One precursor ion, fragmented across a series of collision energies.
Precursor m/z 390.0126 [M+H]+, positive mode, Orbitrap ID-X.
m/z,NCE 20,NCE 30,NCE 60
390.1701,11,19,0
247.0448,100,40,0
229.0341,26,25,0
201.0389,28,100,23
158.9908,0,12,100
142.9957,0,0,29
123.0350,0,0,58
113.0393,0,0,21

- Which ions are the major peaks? 201.0389 C9H10FO2S+; 158.9908 C6H4FO2S+; 142.9957 C6H4FOS+; 123.0350 C3H9NO2S+
- Which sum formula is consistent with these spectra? C16H14Cl2FNO3S
- What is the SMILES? O=C(CCCS(=O)(=O)c1ccc(F)cc1)Nc1cccc(Cl)c1Cl
